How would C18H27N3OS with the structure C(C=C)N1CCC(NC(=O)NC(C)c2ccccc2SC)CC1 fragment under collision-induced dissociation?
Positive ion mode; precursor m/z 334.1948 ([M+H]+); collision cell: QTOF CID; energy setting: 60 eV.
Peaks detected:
1) 151.058 = 6 <C9H11S+>
2) 136.034 = 100 <C8H8S+>
3) 135.027 = 43 <C8H7S+>
4) 125.071 = 8 <C6H9N2O+>
5) 124.113 = 15 <C8H14N+>
6) 96.081 = 6 <C6H10N+>
7) 91.055 = 10 <C7H7+>
8) 82.066 = 6 <C5H8N+>
CCS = 180.2
